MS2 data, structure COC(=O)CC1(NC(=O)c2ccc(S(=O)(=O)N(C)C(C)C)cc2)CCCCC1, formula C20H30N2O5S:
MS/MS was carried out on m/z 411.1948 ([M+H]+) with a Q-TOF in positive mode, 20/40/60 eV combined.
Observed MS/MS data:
{"ions": {"95.0862": [18, "C7H11+"], "123.0810": [21, "C8H11O+"], "155.1071": [9, "C9H15O2+"], "215.0492": 10, "240.0695": [14, "C11H14NO3S+"], "257.0966": 100, "379.1699": [26, "C19H27N2O4S+"], "411.1962": [8, "C20H31N2O5S+"]}}
